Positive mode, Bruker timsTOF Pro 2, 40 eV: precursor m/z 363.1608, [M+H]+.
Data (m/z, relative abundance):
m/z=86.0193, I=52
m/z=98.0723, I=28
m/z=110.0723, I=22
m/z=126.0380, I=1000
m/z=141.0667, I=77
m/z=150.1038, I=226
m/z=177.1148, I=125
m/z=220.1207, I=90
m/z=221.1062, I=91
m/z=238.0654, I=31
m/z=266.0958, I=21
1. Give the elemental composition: C16H22N6O2S
2. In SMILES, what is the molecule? Cc1nc(CNC(=O)NC2CCCN(c3ccn(C)n3)C2=O)sc1C
